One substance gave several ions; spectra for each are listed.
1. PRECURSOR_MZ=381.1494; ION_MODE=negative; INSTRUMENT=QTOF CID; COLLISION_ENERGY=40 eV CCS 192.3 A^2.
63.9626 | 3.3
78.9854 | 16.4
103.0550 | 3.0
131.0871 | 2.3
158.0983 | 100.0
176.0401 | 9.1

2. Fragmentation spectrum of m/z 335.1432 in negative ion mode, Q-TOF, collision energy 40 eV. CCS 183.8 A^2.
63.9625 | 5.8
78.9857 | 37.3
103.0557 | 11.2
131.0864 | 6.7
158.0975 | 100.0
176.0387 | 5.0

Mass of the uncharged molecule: 336.1512 from 381.1494 as [M+HCOO]-, 336.1505 from 335.1432 as [M-H]-.
Q: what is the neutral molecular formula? C17H24N2O3S
Interpreted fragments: from the [M-H]- precursor, 158.0975 C11H12N-; 131.0864 C10H11-; 103.0557 C8H7-; 78.9857 CH3O2S-; 63.9625 O2S-
Inferred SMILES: CC(CCS(C)(=O)=O)NC(=O)N1CCC=C(c2ccccc2)C1
What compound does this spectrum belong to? N-(4-methanesulfonylbutan-2-yl)-5-phenyl-1,2,3,6-tetrahydropyridine-1-carboxamide
